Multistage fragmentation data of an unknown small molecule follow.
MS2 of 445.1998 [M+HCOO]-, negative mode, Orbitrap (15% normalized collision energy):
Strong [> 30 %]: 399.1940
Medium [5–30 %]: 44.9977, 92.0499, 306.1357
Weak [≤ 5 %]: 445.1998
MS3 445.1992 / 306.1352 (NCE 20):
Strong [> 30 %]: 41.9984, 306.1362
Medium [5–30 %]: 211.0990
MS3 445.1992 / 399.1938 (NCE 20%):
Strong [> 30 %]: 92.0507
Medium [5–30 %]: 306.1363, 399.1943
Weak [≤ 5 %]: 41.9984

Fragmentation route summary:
C24H25N6O3-, minus C7H9NO2 gives C17H16N5O-
C24H25N6O3-, minus CH2O2 gives C23H23N6O-
Question: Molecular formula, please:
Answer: C23H24N6O
Question: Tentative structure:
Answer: O=C(Nc1ccccc1)N1CCC(Nc2nc(-c3cccnc3)nc3c2CCC3)C1
